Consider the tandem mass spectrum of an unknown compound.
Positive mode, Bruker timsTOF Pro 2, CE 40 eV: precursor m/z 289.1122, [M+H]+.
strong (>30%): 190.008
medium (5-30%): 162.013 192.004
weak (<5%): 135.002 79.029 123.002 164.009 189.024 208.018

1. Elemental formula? C14H16N4OS
2. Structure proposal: CC1CCC(C)N1C(=O)c1csc(-c2cnccn2)n1
